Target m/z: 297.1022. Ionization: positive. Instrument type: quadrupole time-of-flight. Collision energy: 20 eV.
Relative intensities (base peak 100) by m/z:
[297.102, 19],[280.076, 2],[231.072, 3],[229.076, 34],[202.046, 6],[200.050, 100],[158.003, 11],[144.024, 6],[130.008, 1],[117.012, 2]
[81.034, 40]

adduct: [M+H]+
fragments: 229.076 C8H13N4O2S+, 200.050 C7H10N3O2S+, 158.003 C4H4N3O2S+, 144.024 C4H6N3OS+, 81.034 C5H5O+
formula: C12H16N4O3S
groups: amide, phenol, thioether, furan
smiles: c1(SCC(=O)NCc2ccco2)nnc(O)n1CCC
name: N-[(furan-2-yl)methyl]-2-[(5-hydroxy-4-propyl-4H-1,2,4-triazol-3-yl)sulfanyl]acetamide
